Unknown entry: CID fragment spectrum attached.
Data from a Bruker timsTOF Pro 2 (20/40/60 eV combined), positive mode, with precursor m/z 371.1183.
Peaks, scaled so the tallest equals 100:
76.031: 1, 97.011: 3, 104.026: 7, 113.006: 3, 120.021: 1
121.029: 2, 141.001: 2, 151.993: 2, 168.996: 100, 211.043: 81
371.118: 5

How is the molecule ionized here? [M+H]+. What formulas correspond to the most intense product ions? 211.043 C10H11O3S+, 168.996 C7H5O3S+, 97.011 C5H5S+. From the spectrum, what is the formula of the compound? C18H18N4O3S. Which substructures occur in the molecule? amide, benzene ring. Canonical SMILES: CCCS(=O)(=O)c1ccccc1C(=O)Nc1cccc(-c2nnc[nH]2)c1.
